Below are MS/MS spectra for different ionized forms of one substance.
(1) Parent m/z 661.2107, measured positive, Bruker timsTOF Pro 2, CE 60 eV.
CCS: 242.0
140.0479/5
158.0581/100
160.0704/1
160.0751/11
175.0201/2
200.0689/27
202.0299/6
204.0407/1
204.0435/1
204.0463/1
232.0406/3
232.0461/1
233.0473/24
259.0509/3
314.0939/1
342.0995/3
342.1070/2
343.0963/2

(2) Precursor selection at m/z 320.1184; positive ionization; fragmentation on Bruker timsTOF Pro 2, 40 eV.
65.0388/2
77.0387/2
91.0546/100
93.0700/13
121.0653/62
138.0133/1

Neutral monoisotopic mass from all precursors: 319.1107 from 661.2107 as [2M+Na]+, 319.1111 from 320.1184 as [M+H]+.
Question: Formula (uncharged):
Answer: C14H17N5O2S
Question: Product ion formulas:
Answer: from the [M+H]+ precursor, 121.0653 C8H9O+; 93.0700 C7H9+; 91.0546 C7H7+
Question: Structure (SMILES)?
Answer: COc1ccccc1CNC(=O)CSc1nnnn1C1CC1
